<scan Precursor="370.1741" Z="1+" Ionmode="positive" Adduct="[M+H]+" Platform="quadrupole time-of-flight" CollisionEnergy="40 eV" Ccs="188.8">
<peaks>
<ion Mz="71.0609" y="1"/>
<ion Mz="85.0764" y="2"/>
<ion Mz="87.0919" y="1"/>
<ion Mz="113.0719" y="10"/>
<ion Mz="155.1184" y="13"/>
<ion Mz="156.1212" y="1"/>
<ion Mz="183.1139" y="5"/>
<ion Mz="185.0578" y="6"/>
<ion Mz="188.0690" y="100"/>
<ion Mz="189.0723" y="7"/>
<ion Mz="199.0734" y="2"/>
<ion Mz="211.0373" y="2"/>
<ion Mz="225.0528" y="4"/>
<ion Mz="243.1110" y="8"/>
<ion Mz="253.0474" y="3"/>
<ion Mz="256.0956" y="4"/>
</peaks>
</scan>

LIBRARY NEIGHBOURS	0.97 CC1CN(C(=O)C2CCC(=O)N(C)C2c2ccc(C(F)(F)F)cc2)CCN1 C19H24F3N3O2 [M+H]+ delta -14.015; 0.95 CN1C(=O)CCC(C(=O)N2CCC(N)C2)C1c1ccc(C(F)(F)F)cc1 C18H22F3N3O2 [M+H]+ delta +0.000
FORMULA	C18H22F3N3O2
FRAGMENTS	243.1110 C12H14F3N2+, 188.0690 C9H9F3N+, 185.0578 C10H8F3+, 155.1184 C8H15N2O+, 113.0719 C5H9N2O+
SMILES	N1(C)C(=O)CCC(C(=O)N2CCNCC2)C1c1ccc(C(F)(F)F)cc1
